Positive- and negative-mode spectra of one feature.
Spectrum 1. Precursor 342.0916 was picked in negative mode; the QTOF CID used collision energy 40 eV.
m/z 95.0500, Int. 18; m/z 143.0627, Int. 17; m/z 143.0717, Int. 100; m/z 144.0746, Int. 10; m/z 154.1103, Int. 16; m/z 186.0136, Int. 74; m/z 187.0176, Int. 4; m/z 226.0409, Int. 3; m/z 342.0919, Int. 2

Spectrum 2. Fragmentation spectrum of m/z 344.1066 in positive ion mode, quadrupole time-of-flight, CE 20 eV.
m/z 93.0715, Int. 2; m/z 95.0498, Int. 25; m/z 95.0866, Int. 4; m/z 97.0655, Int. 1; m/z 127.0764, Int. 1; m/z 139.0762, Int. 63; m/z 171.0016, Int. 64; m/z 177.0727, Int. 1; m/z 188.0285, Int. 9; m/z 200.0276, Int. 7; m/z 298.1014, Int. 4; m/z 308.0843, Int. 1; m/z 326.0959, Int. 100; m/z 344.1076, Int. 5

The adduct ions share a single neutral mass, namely 343.0989 from 342.0916 as [M-H]-; 343.0993 from 344.1066 as [M+H]+.
1. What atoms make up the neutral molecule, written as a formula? C16H19ClFNO4
2. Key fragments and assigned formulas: from the [M-H]- precursor, 186.0136 C8H6ClFNO-; 143.0717 C7H11O3-; 95.0500 C6H7O-
3. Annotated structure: Cc1cc(C(=O)NCC(C(=O)O)C2CCOCC2)c(Cl)cc1F
